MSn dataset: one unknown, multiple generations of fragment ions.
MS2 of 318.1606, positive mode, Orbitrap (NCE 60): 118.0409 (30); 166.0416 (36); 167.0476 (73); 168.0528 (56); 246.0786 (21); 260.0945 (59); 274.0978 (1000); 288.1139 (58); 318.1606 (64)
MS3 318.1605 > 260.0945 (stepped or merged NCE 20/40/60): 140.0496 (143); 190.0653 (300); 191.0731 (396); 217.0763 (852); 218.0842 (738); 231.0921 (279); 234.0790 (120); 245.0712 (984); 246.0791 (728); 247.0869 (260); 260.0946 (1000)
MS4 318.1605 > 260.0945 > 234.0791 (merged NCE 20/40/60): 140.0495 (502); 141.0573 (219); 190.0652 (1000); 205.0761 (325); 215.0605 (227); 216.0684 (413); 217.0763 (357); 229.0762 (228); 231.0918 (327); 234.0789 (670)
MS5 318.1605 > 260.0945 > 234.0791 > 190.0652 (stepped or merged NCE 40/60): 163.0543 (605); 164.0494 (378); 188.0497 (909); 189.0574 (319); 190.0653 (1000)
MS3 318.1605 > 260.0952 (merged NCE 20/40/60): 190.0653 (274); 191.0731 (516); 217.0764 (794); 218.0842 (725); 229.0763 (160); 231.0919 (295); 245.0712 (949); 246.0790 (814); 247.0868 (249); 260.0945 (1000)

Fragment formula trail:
C20H20N3O+ -(C3H8N)-> C17H12N2O+ -(C2H2)-> C15H10N2O+ -(CH2NO)-> C14H8N+
Precursor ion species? [M]+
What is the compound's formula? C20H20N3O+
2D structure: CC[N+](CC)=c1ccc2nc3c(cc(N)c4ccccc43)oc-2c1
State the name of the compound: nile blue(1+)
